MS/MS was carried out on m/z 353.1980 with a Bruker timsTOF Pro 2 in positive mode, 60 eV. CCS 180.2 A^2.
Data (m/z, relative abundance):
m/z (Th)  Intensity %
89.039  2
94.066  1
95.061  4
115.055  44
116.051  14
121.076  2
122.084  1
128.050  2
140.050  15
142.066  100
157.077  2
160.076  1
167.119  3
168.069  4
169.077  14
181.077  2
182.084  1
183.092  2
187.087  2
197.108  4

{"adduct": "[M+H]+", "formula": "C20H24N4O2", "smiles": "Cn1nccc1C1OCCCC1CNc1nc2ccccc2cc1CO"}
